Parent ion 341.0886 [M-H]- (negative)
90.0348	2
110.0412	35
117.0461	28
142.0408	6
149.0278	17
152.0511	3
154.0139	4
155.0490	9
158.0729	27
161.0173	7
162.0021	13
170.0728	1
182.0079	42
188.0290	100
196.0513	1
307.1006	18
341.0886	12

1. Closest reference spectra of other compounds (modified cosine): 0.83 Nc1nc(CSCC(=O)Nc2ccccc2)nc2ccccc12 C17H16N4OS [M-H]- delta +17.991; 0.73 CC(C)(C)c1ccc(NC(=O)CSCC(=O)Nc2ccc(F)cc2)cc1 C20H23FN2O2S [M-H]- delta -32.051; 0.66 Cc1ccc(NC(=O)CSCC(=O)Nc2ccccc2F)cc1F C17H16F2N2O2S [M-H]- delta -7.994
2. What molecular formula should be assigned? C17H15FN4OS
3. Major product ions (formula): 188.0290 C9H6N3S-; 182.0079 C8H5FNOS-; 162.0021 C8H4NOS-; 158.0729 C9H8N3-; 154.0139 C7H5FNS-; 142.0408 C8H4N3-; 110.0412 C6H5FN-
4. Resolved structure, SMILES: Nc1nc(CSCC(=O)Nc2cccc(F)c2)nc2ccccc12
5. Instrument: Bruker timsTOF Pro 2
6. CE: 20/40/60 eV combined
7. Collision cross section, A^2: 177.5
